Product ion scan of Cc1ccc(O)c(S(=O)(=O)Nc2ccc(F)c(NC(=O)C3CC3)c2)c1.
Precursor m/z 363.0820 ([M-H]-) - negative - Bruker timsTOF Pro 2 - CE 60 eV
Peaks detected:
mz=122.037 int=100,
mz=106.042 int=19,
mz=107.049 int=13,
mz=124.020 int=5,
mz=145.040 int=3
